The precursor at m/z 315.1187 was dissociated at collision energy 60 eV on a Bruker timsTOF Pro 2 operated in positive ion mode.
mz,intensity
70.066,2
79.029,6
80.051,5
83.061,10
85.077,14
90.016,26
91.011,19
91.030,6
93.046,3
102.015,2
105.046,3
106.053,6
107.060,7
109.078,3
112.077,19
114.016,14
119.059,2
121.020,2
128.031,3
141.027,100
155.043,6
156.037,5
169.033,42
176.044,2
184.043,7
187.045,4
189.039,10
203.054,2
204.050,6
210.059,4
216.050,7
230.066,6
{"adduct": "[M+H]+", "formula": "C12H13F3N6O", "smiles": "CC(=O)N1CCN(c2ccc3nnc(C(F)(F)F)n3n2)CC1"}
